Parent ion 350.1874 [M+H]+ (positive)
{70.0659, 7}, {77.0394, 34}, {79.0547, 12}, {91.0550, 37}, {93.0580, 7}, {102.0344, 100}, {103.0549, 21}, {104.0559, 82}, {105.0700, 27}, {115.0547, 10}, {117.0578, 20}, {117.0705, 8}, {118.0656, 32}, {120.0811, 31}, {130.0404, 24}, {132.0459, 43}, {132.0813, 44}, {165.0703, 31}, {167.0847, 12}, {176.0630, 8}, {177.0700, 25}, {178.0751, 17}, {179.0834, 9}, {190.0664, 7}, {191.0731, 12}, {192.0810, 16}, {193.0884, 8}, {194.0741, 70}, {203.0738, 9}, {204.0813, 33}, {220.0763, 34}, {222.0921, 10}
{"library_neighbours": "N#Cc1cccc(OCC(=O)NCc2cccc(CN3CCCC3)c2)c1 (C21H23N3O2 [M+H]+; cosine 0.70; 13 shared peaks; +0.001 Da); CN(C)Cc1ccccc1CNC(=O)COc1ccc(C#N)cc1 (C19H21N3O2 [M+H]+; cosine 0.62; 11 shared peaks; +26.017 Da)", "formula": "C21H23N3O2", "groups": "amide; tertiary amine; nitrile; benzene ring; pyrrolidine", "smiles": "c1(CNC(=O)COc2ccc(C#N)cc2)cccc(CN2CCCC2)c1", "instrument": "Bruker timsTOF Pro 2", "collision_energy": "60 eV", "ccs": "176.9"}
